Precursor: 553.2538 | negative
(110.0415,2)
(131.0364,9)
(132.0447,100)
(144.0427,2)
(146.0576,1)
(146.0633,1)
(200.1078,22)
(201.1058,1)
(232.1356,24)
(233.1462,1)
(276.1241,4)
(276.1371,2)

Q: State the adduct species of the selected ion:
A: [2M-H]-
Q: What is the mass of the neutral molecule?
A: 277.1314
Q: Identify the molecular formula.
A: C15H19NO4
Q: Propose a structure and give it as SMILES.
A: COCc1ccccc1C(=O)N1CCCC(C(=O)O)C1
Q: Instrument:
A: Bruker timsTOF Pro 2
Q: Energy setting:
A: 60 eV
Q: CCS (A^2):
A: 230.5
